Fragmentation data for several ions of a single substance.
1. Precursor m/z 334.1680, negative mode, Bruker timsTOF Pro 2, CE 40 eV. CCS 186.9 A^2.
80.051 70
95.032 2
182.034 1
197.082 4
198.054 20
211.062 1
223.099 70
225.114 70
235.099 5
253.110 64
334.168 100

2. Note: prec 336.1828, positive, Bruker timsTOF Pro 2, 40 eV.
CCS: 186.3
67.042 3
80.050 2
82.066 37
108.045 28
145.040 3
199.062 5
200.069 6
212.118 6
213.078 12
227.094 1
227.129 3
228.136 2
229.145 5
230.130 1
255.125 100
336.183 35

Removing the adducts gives 335.1753 from 334.1680 as [M-H]-; 335.1755 from 336.1828 as [M+H]+.
Q: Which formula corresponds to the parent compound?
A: C19H21N5O
Q: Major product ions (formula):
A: from the [M-H]- precursor, 253.110 C14H13N4O-, 225.114 C13H13N4-, 223.099 C13H11N4-, 198.054 C10H6N4O-, 80.051 C5H6N-
Q: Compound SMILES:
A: Cn1cccc1C(=O)Nc1cccc(-c2nnc3n2CCCCC3)c1
Q: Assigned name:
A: 1-methyl-N-(3-{5H,6H,7H,8H,9H-[1,2,4]triazolo[4,3-a]azepin-3-yl}phenyl)-1H-pyrrole-2-carboxamide
